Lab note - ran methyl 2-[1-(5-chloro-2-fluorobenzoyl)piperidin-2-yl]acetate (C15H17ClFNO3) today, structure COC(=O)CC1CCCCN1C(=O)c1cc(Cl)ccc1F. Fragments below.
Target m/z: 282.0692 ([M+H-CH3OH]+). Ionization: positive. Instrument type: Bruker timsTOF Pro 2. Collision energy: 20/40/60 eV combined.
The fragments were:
108.985, 9
128.991, 37 <C6H3ClF+>
156.986, 100 <C7H3ClFO+>
240.059, 57 <C12H12ClFNO+>
282.070, 4 <C14H14ClFNO2+>
CCS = 158.1
